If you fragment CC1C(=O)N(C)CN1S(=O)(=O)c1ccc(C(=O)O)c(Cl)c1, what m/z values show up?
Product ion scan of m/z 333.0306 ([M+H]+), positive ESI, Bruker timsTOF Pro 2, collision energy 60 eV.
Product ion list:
72.0444	0.06 [C3H6NO+]
72.9834	0.09
74.0143	0.08 [C6H2+]
77.0376	0.16 [C6H5+]
86.0709	0.05
93.0408	0.07
93.0427	0.09
94.0527	0.12 [C5H6N2+]
99.0002	1.00
99.0549	0.61 [C4H7N2O+]
110.9981	0.23 [C6H4Cl+]
112.9997	0.04
137.9856	0.12
138.9925	0.13 [C7H4ClO+]
139.0011	0.08
154.9870	0.06
